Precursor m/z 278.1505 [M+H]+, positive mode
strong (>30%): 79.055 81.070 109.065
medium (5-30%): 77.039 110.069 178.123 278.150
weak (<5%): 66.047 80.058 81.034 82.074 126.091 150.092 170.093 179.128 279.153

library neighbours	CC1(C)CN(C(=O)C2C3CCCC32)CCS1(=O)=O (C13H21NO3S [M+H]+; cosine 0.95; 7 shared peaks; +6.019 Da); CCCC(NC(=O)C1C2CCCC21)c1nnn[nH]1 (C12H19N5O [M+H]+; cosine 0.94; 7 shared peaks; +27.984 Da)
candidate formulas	C11H20FN3O4 (-2.0 ppm), C14H19N3O3 (+2.1 ppm), C12H21F2N3S (+2.9 ppm), C8H20N7O2P (+5.8 ppm), C14H19F4N (-7.7 ppm); 11 CHNOPSFCl formulas within 10 ppm
formula	C14H19N3O3
rdbe	7
groups	amide, pyrazole
smiles	CC(C(=O)NC1COCC1Oc1cn[nH]c1)=C1CCC1
instrument	Bruker timsTOF Pro 2
collision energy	20/40/60 eV combined
ccs	161.8
